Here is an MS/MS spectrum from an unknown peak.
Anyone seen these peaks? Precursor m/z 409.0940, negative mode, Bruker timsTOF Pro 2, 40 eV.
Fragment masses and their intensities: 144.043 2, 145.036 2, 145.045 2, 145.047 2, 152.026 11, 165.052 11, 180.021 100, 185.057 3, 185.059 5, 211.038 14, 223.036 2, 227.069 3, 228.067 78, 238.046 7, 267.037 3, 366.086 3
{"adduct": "[M-H]-", "precursor_ion": "C20H17ClF3N2O2-", "formula": "C20H18ClF3N2O2", "rdbe": "11", "groups": "amide; benzene ring; trifluoromethyl; aryl chloride", "smiles": "NC(=O)CC(NC(=O)C1CC1c1ccc(C(F)(F)F)cc1)c1cccc(Cl)c1", "name": "(3R)-3-(3-chlorophenyl)-3-({2-[4-(trifluoromethyl)phenyl]cyclopropyl}formamido)propanamide"}
